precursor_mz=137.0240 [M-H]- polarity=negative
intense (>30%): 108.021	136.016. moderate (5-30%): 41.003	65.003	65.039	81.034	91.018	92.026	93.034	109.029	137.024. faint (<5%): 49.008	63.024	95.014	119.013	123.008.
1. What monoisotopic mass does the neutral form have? 138.0317
2. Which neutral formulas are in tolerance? C5H8F2S (-1.5 ppm), C7H6O3 (-3.0 ppm)
3. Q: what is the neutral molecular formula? C7H6O3
4. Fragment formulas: 119.013 C7H3O2-, 109.029 C6H5O2-, 108.021 C6H4O2-, 93.034 C6H5O-, 92.026 C6H4O-, 91.018 C6H3O-, 81.034 C5H5O-, 65.039 C5H5-
5. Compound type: Organooxygen compounds / Carbonyl compounds
6. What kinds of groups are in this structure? aldehyde; phenol; benzene ring
7. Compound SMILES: O=Cc1ccc(O)c(O)c1
8. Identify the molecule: 3,4-Dihydroxybenzaldehyde
9. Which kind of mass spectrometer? Orbitrap ID-X
10. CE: NCE 60%
